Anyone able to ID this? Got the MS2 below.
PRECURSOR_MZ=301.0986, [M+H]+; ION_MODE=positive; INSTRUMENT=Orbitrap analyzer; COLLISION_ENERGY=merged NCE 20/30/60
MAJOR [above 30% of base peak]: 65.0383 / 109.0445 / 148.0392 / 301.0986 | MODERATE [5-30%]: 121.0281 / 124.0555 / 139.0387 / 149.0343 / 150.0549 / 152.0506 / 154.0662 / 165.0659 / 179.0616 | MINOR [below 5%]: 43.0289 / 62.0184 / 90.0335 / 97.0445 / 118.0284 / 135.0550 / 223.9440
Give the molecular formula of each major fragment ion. 148.0392 C8H6NO2+, 109.0445 C7H6F+, 65.0383 C5H5+
Determine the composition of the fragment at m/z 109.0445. C7H6F+
State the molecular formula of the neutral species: C16H13FN2O3
Annotated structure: O=C(Cc1ccc(F)cc1)NN=Cc1ccc2c(c1)OCO2
